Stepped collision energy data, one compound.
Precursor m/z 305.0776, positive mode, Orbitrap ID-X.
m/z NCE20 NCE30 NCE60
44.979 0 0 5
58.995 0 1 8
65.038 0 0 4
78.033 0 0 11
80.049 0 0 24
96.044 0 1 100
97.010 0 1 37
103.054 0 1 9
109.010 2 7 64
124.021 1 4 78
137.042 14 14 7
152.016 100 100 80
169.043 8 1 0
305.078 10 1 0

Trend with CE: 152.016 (C7H6NOS+) dominant early, 96.044 (C5H6NO+) dominant late.
Adduct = [M+H]+
Fragments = 152.016 C7H6NOS+, 137.042 C8H9S+, 124.021 C6H6NS+, 109.010 C6H5S+, 97.010 C5H5S+, 96.044 C5H6NO+, 80.049 C5H6N+, 78.033 C5H4N+
Formula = C15H16N2OS2
Smiles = c1cc(C2(CNC(=O)c3cccnc3SC)CC2)cs1
